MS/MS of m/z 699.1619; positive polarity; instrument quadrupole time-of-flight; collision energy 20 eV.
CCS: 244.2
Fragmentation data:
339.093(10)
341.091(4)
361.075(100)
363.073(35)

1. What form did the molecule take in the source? [2M+Na]+
2. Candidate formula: C16H19ClN2O2S
